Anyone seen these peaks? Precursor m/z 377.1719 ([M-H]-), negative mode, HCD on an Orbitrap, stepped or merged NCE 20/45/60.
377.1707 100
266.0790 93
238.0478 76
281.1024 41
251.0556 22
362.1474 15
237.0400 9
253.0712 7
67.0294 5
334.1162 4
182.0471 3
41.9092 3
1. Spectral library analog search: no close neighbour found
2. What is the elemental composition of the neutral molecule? C20H22N6O2
3. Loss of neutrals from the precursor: CH3 (a methyl radical) to 362.1474
4. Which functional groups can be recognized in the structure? amide; methoxy; benzene ring; indole; pyrazole
5. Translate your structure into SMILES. C(=O)(Nc1cc(-c2cc3c(OC)cccc3n2CC)[nH]n1)c1ccnn1CC
